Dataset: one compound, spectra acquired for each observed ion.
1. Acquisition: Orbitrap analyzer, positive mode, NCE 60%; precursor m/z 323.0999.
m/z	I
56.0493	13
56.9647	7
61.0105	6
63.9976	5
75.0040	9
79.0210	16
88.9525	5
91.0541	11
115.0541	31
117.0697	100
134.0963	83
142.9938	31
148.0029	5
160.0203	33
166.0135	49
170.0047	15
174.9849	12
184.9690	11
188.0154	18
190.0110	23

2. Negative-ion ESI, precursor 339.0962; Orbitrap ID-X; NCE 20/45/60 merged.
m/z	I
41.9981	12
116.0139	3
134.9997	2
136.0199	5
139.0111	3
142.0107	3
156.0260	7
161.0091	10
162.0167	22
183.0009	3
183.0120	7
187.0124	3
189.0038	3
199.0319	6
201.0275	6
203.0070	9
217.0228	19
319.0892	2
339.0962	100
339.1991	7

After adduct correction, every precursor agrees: 340.1032 from 323.0999 as [M+H-H2O]+, 340.1035 from 339.0962 as [M-H]-.
formula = C16H15F3N2O3
fragments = from the [M-H]- precursor, 217.0228 C8H4F3N2O2-, 203.0070 C7H2F3N2O2-, 162.0167 C6H3F3NO-, 161.0091 C6H2F3NO-, 41.9981 CNO-
smiles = CC(O)(CNC(=O)c1c[nH]c(=O)c(C(F)(F)F)c1)c1ccccc1
